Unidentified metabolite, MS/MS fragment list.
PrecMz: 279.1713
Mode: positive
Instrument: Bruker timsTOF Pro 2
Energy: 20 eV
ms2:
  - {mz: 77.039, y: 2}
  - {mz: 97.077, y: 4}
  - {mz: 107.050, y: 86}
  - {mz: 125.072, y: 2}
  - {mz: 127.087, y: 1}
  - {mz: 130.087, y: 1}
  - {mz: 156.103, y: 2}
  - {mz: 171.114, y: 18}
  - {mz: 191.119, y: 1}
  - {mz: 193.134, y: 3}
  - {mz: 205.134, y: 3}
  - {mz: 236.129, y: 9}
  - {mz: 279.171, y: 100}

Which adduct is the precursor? [M+H]+. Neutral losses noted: C3H6O2 (C3H6O2 (methyl acetate or propionic acid)) to 205.134. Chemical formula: C15H22N2O3. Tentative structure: CCOCC(=O)N1CCN(Cc2cccc(O)c2)CC1. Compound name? 2-ethoxy-1-{4-[(3-hydroxyphenyl)methyl]piperazin-1-yl}ethan-1-one.
